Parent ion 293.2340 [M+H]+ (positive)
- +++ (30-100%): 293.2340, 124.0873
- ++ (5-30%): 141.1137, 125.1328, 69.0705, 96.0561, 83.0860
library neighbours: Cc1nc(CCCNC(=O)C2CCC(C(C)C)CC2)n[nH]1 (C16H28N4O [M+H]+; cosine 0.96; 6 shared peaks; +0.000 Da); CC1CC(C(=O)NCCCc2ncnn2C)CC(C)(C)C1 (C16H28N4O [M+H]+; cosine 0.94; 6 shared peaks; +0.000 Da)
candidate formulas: C16H28N4O (+1.4 ppm), C13H29FN4O2 (-2.5 ppm), C14H33N2O2P (-4.2 ppm), C15H33ClN2O (-4.9 ppm), C9H25FN10 (+6.7 ppm); 6 CHNOPSFCl formulas within 10 ppm
formula: C16H28N4O
rdbe: 5
smiles: CC1CC(C(=O)NCCCc2ncn(C)n2)CC(C)(C)C1
instrument: Bruker timsTOF Pro 2
collision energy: 20/40/60 eV combined
ccs: 181.4
